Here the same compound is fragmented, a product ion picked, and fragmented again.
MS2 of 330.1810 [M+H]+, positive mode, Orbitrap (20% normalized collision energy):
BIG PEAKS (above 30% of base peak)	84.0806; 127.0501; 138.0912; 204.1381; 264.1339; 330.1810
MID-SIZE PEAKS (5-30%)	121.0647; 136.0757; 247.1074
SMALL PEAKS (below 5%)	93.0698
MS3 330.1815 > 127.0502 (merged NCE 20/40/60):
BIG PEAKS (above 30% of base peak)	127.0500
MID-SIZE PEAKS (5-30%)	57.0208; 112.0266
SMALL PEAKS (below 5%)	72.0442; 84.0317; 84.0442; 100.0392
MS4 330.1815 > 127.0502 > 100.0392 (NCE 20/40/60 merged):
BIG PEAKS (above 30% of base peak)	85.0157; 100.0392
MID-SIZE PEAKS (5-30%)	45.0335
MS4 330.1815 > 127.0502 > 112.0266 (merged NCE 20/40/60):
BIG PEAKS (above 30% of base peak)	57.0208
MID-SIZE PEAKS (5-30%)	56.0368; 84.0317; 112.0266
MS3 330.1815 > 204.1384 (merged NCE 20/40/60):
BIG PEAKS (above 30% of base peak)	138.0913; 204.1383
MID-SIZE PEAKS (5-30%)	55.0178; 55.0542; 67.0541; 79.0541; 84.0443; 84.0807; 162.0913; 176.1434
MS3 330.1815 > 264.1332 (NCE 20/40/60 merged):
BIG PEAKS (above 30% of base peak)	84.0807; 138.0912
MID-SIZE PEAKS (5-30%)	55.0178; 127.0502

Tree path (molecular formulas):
C18H24N3O3+ -(C13H17NO)-> C5H7N2O2+ -(CHN)-> C4H6NO2+
C18H24N3O3+ -(C13H17NO)-> C5H7N2O2+ -(CH3)-> C4H4N2O2+
C18H24N3O3+ -(C5H6N2O2)-> C13H18NO+
C18H24N3O3+ -(C5H6)-> C13H18N3O3+
formula: C18H23N3O3
smiles: COc1cnc(OC2CCN(C(=O)C3CC4C=CC3C4)CC2)nc1
